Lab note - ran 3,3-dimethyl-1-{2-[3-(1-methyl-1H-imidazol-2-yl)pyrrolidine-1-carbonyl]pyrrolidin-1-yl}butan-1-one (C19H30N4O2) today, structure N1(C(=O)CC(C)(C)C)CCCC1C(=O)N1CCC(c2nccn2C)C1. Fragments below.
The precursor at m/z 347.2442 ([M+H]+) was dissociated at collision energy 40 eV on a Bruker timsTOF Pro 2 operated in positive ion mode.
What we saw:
- (70.066,100)
- (152.119,68)
- (168.138,11)
- (99.081,7)
- (123.092,6)
- (249.171,6)
- (196.134,3)
Collision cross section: 183.2
